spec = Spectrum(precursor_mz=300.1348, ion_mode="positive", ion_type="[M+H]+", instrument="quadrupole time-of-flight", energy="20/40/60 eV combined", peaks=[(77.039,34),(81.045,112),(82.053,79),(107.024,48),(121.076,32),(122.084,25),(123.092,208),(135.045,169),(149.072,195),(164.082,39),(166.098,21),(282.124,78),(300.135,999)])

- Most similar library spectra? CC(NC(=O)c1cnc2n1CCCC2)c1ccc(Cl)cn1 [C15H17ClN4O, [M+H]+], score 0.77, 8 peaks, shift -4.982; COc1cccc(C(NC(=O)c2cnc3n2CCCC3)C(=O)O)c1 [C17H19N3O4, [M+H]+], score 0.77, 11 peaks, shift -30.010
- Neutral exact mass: 299.1270
- Candidate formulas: C16H17N3O3 (+1.8 ppm), C11H17F4N3O2 (+6.1 ppm), C16H20ClF2N (+7.7 ppm), C11H23F2N3S2 (-8.8 ppm); 32 CHNOPSFCl formulas within 10 ppm
- Formula: C16H17N3O3
- Annotated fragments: 149.072 C8H9N2O+; 135.045 C8H7O2+; 123.092 C7H11N2+
- Are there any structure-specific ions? 77.039 = phenyl
- Which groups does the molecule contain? carboxylic acid; amide; benzene ring; imidazole
- Give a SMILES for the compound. c1ccc(C(=O)O)cc1CNC(=O)c1cnc2n1CCCC2
